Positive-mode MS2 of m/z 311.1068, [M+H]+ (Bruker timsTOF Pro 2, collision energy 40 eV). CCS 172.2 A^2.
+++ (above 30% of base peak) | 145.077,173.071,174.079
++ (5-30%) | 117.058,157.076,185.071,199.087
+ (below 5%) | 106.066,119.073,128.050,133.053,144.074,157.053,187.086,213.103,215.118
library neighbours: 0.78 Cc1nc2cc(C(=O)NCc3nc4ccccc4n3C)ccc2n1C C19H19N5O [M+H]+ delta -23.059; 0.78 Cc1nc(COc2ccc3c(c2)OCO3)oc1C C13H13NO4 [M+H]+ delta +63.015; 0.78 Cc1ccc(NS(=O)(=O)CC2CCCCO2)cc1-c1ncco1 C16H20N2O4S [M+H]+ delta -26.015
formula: C14H18N2O4S
groups: methoxy, aniline nitrogen, sulfonamide, benzene ring
smiles: COC(C)CS(=O)(=O)Nc1cccc(-c2ncco2)c1C
